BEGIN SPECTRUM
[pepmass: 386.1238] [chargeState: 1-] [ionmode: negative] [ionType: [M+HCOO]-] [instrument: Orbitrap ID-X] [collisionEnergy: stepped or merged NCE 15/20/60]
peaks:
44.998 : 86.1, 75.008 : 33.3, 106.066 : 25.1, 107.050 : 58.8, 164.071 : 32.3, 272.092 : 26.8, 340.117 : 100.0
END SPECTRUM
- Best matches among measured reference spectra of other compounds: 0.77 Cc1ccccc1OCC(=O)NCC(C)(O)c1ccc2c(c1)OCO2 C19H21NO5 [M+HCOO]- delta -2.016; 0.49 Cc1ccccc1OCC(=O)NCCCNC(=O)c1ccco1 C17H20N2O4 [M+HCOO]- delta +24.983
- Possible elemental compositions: C17H21F2NO2S (-1.5 ppm), C19H19NO5 (-2.1 ppm), C12H16FN7O4 (+2.4 ppm), C10H18F3N7OS (+3.0 ppm); 31 CHNOPSFCl formulas within 5 ppm
- Neutral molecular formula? C19H19NO5
- From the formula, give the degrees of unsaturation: 11
- SMILES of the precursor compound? Cc1ccccc1OCC(=O)NCC(O)(c1ccoc1)c1ccco1
- Title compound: N-[2-(furan-2-yl)-2-(furan-3-yl)-2-hydroxyethyl]-2-(2-methylphenoxy)acetamide
